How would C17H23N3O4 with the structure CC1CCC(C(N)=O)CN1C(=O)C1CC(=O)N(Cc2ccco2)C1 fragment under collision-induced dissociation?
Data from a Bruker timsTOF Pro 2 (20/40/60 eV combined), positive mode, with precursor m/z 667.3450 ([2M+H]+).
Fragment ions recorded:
# minor (below 5%)
225.1243
# intermediate (5-30%)
237.1242,81.0347
# dominant (above 30% of base peak)
334.1766,266.1509
Collision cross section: 249.5
